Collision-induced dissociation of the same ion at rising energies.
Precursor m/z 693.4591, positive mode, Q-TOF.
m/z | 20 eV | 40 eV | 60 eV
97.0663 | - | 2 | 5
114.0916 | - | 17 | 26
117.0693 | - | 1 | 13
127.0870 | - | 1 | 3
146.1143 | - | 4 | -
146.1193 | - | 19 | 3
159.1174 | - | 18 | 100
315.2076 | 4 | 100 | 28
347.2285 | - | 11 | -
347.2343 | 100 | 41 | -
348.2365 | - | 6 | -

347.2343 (C20H31N2O3+) dominates at low energy and 159.1174 (C12H15+) at high energy.
{"adduct": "[2M+H]+", "fragments": "347.2343 C20H31N2O3+; 315.2076 C19H27N2O2+; 159.1174 C12H15+; 146.1193 C7H16NO2+; 117.0693 C9H9+; 114.0916 C6H12NO+", "formula": "C20H30N2O3", "smiles": "COC1(CNC(=O)NC2c3ccccc3CCC2(C)C)CCOCC1"}
